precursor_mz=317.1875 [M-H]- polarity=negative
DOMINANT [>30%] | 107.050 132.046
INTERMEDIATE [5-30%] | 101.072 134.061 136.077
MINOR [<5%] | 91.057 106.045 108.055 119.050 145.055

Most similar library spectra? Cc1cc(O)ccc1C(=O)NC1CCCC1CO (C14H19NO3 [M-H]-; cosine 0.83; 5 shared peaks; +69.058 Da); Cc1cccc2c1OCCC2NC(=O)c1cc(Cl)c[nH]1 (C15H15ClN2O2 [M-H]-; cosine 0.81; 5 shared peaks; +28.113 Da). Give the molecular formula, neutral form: C18H26N2O3. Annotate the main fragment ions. 136.077 C8H10NO-, 134.061 C8H8NO-, 132.046 C8H6NO-, 107.050 C7H7O-, 101.072 C4H9N2O-. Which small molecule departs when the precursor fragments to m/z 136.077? C10H15NO2. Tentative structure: c1(C)ccc(CNC(=O)C(C)(C)NC(C)=O)c(OCC2CC2)c1. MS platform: Bruker timsTOF Pro 2. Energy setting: 60 eV. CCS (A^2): 183.1.
